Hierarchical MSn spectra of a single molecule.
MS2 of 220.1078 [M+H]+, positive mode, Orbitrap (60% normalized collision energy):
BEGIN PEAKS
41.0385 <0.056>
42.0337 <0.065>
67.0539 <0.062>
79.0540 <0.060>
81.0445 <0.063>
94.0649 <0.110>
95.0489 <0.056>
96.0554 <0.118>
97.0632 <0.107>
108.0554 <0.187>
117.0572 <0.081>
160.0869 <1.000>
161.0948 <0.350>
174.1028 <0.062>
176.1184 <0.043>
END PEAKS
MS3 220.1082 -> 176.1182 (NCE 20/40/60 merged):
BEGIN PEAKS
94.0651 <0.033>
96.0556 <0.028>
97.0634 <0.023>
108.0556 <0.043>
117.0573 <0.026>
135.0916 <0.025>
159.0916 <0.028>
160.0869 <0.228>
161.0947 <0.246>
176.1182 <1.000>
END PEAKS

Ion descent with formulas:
C11H14N3O2+ -(CO2)-> C10H14N3+
- Composition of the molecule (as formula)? C11H13N3O2
- Assigned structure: Cn1ccc(-n2c(C)cc(C(=O)O)c2C)n1
